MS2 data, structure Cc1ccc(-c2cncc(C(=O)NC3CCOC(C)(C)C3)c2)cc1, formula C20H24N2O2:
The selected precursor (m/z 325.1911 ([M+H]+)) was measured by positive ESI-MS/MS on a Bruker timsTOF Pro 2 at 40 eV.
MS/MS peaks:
m/z=168.081; intensity=148
m/z=170.097; intensity=182
m/z=196.077; intensity=183
m/z=198.092; intensity=243
m/z=213.103; intensity=999
m/z=224.098; intensity=25
m/z=233.109; intensity=22
m/z=239.119; intensity=420
m/z=251.119; intensity=511
m/z=269.129; intensity=38
m/z=325.192; intensity=250
Collision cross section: 194.0
